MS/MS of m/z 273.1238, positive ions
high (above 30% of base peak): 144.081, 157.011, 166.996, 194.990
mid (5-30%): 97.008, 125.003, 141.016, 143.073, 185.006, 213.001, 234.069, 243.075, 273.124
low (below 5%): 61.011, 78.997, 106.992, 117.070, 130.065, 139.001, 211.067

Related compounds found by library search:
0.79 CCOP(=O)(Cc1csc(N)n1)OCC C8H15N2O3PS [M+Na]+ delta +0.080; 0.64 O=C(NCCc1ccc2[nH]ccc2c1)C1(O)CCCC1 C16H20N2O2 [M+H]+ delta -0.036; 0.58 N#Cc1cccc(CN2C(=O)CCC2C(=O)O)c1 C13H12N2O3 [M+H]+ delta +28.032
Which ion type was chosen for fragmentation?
[M+H-H2O]+
State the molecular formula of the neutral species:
C15H18N2O4
Ion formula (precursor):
C15H17N2O3+
Fragmentation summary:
144.081 C10H10N+, 143.073 C10H9N+, 97.008 C8H+
What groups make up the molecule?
carboxylic acid; amide; alcohol; benzene ring; indole
Compound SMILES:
Cc1cc2ccccc2n1CC(=O)NC(CCO)C(=O)O
Instrument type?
Orbitrap ID-X
Energy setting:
stepped or merged NCE 20/30/60
